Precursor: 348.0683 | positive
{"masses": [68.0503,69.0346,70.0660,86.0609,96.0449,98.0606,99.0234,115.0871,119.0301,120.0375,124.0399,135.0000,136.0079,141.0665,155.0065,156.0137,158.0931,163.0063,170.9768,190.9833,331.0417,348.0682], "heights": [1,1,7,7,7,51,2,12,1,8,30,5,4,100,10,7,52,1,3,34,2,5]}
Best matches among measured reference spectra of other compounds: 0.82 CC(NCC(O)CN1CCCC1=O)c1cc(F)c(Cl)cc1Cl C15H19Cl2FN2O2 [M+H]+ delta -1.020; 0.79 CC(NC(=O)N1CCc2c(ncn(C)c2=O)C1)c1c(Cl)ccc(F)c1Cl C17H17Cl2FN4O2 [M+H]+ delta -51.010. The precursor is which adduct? [M+H]+. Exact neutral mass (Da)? 347.0604. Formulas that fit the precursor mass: C14H16Cl2FN3O2 (+1.9 ppm), C18H7F2N5O (-2.4 ppm), C10H8F3N7O4 (+5.9 ppm); 104 CHNOPSFCl formulas within 10 ppm. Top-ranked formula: C14H16Cl2FN3O2. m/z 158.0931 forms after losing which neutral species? C8H5Cl2F. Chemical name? N1-[1-(2,4-dichloro-5-fluorophenyl)ethyl]pyrrolidine-1,3-dicarboxamide. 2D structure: CC(NC(=O)N1CCC(C(N)=O)C1)c1cc(F)c(Cl)cc1Cl. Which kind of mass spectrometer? Bruker timsTOF Pro 2. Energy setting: 20/40/60 eV combined. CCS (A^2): 174.7.
